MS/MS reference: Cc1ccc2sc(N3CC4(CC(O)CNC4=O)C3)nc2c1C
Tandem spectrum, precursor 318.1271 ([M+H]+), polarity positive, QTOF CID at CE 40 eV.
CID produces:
HIGH (over 30%):
191.0647 [C10H11N2S+]
MID (5 to 30%):
110.0606 [C6H8NO+] 128.0712 [C6H10NO2+] 152.0538 164.0537 [C9H10NS+]
LOW (up to 5%):
179.0646 [C9H11N2S+] 318.1279 [C16H20N3O2S+]
Ion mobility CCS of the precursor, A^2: 175.3
